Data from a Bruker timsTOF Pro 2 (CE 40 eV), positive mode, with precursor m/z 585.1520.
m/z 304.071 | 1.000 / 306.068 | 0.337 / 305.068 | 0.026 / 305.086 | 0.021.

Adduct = [2M+Na]+
Neutral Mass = 281.0819
Formula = C14H16ClNO3
Precursor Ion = C28H32Cl2N2NaO6+
